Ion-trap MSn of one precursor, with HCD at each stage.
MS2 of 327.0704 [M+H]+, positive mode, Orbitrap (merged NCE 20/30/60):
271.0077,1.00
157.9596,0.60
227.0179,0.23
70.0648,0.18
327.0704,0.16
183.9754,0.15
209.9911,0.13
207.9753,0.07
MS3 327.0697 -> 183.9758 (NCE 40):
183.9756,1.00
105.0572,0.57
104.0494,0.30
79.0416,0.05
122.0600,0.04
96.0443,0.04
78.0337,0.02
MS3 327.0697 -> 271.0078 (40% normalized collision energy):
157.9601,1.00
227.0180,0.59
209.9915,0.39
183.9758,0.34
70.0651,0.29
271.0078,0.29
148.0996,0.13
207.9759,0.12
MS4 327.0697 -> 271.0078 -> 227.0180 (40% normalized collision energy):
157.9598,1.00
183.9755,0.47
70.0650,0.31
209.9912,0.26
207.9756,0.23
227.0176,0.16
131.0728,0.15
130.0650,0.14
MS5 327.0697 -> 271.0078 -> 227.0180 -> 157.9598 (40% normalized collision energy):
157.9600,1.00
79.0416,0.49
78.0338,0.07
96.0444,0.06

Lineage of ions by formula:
C14H20BrN2O2+ -(C7H13NO2)-> C7H7BrN+
C14H20BrN2O2+ -(C4H8)-> C10H12BrN2O2+ -(CO2)-> C9H12BrN2+ -(C4H7N)-> C5H5BrN+
{"formula": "C14H19BrN2O2", "smiles": "CC(C)(C)OC(=O)N1CCCC1c1cncc(Br)c1"}
